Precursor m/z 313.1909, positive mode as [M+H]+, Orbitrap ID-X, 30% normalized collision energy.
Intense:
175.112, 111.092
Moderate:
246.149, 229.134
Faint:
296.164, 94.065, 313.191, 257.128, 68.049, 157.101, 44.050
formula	C19H24N2O2
smiles	CC1(C)CCc2cc(CC(=O)NCCn3cccc3)ccc2O1
